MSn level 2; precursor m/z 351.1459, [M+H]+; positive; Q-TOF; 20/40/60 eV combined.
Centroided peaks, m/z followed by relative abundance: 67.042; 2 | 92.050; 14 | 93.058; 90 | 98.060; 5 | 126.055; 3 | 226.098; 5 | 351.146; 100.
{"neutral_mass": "350.1379", "precursor_ion": "C19H19N4O3+", "fragments": "226.098 C13H12N3O+, 98.060 C5H8NO+, 93.058 C6H7N+, 92.050 C6H6N+", "formula": "C19H18N4O3", "groups": "lactam, benzene ring, pyridine", "smiles": "O=C1CC(c2nc(-c3cccc(OCc4cccnc4)c3)no2)CCN1"}
